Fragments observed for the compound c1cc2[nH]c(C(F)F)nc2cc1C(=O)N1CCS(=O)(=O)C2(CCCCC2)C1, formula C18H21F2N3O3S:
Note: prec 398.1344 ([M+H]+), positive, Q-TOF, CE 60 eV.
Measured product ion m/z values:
strong (>30%): 167.042 [C8H5F2N2+] 195.041
medium (5-30%): 116.038 117.045 [C7H5N2+] 140.031 147.035 [C8H4FN2+] 175.031
weak (<5%): 90.034 185.053
